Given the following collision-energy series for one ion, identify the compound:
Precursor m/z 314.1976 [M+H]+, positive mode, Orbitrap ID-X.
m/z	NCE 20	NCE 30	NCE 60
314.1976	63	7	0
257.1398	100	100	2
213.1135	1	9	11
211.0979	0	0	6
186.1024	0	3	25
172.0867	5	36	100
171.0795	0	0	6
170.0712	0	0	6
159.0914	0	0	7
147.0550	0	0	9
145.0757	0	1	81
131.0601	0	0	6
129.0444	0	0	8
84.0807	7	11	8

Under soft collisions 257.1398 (C14H17N4O+) leads; under hard collisions 172.0867 (C10H10N3+) leads.
Which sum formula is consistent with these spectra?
C17H23N5O
Resolved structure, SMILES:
CN1CCN(c2nc3ccccc3nc2N2CCOCC2)CC1
